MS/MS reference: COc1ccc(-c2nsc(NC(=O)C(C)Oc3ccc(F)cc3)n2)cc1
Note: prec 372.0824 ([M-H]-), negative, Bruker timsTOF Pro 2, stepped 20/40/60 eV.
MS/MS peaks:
95.0245/177
111.0245/365
135.0360/143
207.0574/348
260.0491/52
300.0610/121
357.0581/28
372.0832/999
CCS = 204.4
